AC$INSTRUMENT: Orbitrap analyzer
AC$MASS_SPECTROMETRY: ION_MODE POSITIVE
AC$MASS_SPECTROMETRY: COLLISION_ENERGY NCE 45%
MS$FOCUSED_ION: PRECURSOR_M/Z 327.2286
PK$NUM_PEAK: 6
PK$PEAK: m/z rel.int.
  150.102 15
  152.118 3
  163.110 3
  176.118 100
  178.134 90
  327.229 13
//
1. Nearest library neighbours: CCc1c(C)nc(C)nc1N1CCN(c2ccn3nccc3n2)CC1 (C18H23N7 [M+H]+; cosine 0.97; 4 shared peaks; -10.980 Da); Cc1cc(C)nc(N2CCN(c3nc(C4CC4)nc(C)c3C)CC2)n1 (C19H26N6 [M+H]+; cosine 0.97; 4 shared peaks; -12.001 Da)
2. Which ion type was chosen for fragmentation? [M+H]+
3. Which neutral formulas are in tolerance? C10H30N8O2S (+0.2 ppm), C18H26N6 (-1.8 ppm), C17H30N2O4 (+2.3 ppm), C12H31ClN6O2 (+5.0 ppm); 7 CHNOPSFCl formulas within 5 ppm
4. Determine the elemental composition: C18H26N6
5. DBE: 9
6. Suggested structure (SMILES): CCc1c(C)nc(C)nc1N1CCN(c2nc(C)cc(C)n2)CC1
